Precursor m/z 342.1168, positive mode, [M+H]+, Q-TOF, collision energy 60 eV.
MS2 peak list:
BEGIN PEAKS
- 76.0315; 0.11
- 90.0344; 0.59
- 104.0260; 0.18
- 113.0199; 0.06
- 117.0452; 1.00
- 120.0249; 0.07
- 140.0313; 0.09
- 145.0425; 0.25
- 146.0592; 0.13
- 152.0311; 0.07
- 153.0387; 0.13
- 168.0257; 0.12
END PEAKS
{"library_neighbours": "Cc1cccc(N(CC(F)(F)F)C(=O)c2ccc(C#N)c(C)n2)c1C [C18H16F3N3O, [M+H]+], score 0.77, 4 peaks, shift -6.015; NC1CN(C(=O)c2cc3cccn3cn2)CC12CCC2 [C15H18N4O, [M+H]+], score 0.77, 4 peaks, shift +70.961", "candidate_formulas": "C17H13F2N5O (+2.1 ppm), C7H19F4N7S2 (+4.6 ppm), C11H15F4N5O3 (-4.6 ppm), C19H16FNO4 (+9.3 ppm); 69 CHNOPSFCl formulas within 10 ppm", "formula": "C17H13F2N5O", "groups": "amide; benzene ring; aryl fluoride", "smiles": "O=C(c1ccc(-n2cnnn2)cc1)N1CCCc2cc(F)c(F)cc21"}
